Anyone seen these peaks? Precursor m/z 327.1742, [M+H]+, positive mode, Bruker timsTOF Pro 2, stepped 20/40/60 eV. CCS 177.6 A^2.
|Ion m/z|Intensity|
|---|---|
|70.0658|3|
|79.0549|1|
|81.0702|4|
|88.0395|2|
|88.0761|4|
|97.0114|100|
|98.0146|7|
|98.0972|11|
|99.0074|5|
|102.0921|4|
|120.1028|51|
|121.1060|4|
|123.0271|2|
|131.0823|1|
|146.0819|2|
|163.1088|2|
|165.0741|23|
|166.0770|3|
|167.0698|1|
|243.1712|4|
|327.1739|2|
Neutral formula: C16H26N2O3S
Assigned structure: C1CCC(C(NC(=O)N(C)CC(O)COC)c2cccs2)C1
Name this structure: 1-[cyclopentyl(thiophen-2-yl)methyl]-3-(2-hydroxy-3-methoxypropyl)-3-methylurea
